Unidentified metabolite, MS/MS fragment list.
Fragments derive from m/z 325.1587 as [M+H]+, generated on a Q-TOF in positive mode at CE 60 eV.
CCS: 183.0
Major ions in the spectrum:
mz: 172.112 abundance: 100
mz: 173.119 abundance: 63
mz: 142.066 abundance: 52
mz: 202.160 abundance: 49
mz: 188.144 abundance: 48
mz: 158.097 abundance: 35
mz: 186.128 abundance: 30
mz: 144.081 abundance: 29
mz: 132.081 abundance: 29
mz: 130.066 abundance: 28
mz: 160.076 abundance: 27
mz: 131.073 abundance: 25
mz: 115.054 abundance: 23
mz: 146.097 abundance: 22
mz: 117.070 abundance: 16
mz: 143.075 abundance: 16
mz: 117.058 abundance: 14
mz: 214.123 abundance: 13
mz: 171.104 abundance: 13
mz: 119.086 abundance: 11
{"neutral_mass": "324.1508", "fragments": "202.160 C14H20N+, 188.144 C13H18N+, 172.112 C12H14N+, 158.097 C11H12N+, 142.066 C10H8N+", "formula": "C16H24N2O3S", "rdbe": "6", "smiles": "CNS(=O)(=O)CC(=O)N1CCc2ccc(C(C)(C)C)cc2C1"}
